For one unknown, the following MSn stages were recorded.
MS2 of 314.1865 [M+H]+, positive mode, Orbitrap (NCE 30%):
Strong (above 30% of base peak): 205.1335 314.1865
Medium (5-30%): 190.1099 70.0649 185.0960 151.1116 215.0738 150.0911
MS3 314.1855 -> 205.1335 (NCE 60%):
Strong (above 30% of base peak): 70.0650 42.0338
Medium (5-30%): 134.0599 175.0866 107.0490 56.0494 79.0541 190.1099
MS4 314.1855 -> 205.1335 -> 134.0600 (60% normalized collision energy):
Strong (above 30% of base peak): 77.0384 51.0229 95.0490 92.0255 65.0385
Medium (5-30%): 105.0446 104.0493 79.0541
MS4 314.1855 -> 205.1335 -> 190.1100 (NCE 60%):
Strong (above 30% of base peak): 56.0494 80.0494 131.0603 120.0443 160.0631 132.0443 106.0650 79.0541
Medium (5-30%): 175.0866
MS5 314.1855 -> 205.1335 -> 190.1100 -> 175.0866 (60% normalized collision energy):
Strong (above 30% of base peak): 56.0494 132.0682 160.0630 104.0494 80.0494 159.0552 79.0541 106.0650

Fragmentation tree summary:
C18H24N3O2+ -(C6H7NO)-> C12H17N2O+ -(C4H9N)-> C8H8NO+
C18H24N3O2+ -(C6H7NO)-> C12H17N2O+ -(CH3)-> C11H14N2O+ -(CH3)-> C10H11N2O+
Provide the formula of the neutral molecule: C18H23N3O2. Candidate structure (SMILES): O(C)c1ccccc1N1CCN(Cc2cc(C3CC3)on2)CC1.
